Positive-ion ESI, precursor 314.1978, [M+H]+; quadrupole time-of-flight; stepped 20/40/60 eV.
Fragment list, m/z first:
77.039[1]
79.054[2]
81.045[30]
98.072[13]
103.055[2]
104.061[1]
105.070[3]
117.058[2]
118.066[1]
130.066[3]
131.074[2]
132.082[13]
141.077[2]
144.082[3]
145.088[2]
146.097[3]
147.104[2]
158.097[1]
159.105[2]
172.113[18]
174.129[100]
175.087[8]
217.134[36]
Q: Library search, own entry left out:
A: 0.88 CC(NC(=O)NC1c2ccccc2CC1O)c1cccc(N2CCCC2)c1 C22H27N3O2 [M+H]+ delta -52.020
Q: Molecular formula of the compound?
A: C17H23N5O
Q: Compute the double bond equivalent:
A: 9
Q: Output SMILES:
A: CC(NC(=O)NCc1cc[nH]n1)c1cccc(N2CCCC2)c1
Q: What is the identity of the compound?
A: 3-[(1H-pyrazol-3-yl)methyl]-1-{1-[3-(pyrrolidin-1-yl)phenyl]ethyl}urea
